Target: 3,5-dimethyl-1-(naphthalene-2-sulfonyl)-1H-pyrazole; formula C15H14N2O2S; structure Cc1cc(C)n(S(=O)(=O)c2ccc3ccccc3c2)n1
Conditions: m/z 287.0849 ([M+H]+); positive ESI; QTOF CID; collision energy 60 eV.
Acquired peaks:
(127.055,100) [C10H7+]; (126.047,9) [C10H6+]; (101.039,6); (77.039,15) [C6H5+].
